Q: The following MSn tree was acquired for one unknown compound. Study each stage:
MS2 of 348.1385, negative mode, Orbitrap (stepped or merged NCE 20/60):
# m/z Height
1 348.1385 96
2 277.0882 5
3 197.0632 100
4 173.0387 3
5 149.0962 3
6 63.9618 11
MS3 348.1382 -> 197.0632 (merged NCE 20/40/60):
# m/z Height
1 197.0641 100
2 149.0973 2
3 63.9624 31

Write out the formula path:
C17H22N3O3S- -(C7H9N3O)-> C10H13O2S-
What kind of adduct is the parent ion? [M-H]-
Which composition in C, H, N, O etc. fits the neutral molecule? C17H23N3O3S
Best-matching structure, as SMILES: CC(C)(C)c1ccc(S(=O)(=O)Nc2cnn(C3CCOC3)c2)cc1
